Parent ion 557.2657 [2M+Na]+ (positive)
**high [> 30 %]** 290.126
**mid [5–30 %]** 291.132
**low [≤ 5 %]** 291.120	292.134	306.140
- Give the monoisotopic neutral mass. 267.1372
- From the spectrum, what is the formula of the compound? C16H17N3O
- Give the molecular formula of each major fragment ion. 290.126 C16H17N3NaO+
- MS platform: Bruker timsTOF Pro 2
- Which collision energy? 40 eV
- Collision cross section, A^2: 243.8
